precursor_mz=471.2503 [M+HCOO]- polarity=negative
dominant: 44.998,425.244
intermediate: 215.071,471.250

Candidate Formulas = C25H34N2O4 (+0.6 ppm), C20H35ClN6O2 (+2.6 ppm), C20H34F4N2O3 (+3.6 ppm), C24H39ClO4 (-3.7 ppm); 36 CHNOPSFCl formulas within 5 ppm
Formula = C25H34N2O4
Precursor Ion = C26H35N2O6-
Fragments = 425.244 C25H33N2O4-, 215.071 C13H11O3-
Smiles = Cc1cc(OC(C)C(=O)NC2CC(C)(C)NC(C)(C)C2)c2c3c(c(=O)oc2c1)CCC3
Instrument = Orbitrap ID-X
Collision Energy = 15% (normalized)
